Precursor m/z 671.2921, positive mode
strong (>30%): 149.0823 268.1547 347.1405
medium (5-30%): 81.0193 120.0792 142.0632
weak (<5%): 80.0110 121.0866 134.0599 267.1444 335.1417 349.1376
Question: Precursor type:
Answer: [2M+Na]+
Question: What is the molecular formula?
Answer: C16H24N2O3S
Question: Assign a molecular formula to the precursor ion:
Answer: C32H48N4NaO6S2+
Question: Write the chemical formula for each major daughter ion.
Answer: 142.0632 C8H9NNa+; 120.0792 C6H11NNa+
Question: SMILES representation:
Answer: N(C)(C(=O)CN(c1ccccc1C)S(C)(=O)=O)C1CCCC1
Question: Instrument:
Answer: Bruker timsTOF Pro 2
Question: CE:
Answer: 60 eV
Question: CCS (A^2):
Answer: 258.0
